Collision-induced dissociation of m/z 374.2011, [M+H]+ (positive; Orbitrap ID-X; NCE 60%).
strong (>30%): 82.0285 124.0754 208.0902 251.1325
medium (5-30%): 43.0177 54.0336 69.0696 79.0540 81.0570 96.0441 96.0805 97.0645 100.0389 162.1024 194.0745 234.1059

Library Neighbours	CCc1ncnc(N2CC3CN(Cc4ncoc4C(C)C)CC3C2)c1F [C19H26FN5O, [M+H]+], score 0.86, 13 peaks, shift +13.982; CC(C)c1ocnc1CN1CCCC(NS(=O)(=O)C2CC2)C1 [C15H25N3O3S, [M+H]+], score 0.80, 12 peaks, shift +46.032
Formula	C19H27N5OS
Fragments	208.0902 C10H14N3S+; 124.0754 C7H10NO+; 82.0285 C4H4NO+
Smiles	CSc1nc(C2CC2)cc(N2CCN(Cc3ncoc3C(C)C)CC2)n1
